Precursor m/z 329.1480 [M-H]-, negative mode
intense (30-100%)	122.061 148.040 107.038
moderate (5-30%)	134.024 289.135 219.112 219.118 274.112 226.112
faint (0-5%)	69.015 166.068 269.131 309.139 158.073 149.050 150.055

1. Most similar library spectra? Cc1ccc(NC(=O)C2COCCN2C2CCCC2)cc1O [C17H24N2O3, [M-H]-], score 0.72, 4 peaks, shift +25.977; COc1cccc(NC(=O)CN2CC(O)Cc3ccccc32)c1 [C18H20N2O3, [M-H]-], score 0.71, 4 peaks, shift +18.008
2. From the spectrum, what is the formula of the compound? C16H21F3N2O2
3. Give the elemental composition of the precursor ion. C16H20F3N2O2-
4. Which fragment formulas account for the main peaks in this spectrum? 289.135 C16H18FN2O2-; 148.040 C8H6NO2-; 134.024 C7H4NO2-; 122.061 C7H8NO-; 107.038 C6H5NO-
5. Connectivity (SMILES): C1CN(CC(=O)Nc2cccc(OC)c2)C(C)(C)C1C(F)(F)F
6. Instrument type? Bruker timsTOF Pro 2
7. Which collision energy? 40 eV
8. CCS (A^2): 176.1
